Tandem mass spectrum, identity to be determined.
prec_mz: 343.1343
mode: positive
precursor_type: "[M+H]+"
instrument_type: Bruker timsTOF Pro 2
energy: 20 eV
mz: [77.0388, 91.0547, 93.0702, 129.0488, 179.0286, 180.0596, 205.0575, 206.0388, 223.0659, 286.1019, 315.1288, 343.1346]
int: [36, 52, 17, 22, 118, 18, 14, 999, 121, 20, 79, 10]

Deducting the [M+H]+ adduct from the precursor gives 343.1343 - 1.0073 = 342.1270 Da.
Elemental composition C16H18N6OS (+2.2 ppm, RDBE 11), picked from 72 formulas within 10 ppm.
Peak-by-peak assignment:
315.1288 C16H19N4OS+, loss of nitrogen (N2)
223.0659 C9H11N4OS+, loss of C7H8N2
206.0388 C9H8N3OS+, loss of C7H11N3
91.0547 C7H7+, loss of C9H12N6OS
77.0388 C6H5+, loss of C10H14N6OS
ID: C#CCCC1(CCNC(=O)c2cnn(-c3nc(CC)cs3)c2)N=N1  FORMULA: C16H18N6OS
